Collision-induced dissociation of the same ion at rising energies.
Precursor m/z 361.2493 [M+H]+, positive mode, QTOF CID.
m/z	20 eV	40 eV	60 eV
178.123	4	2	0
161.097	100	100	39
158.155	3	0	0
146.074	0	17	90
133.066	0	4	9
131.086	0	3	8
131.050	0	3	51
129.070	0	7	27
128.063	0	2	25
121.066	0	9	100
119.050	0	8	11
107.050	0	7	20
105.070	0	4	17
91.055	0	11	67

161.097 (C11H13O+) rules the low-energy spectrum, and 121.066 (C8H9O+) rules the high-energy one.
{"formula": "C21H32N2O3", "smiles": "COc1ccc(C(NC(=O)NC2CCC(OC(C)C)CC2)C2CC2)cc1"}
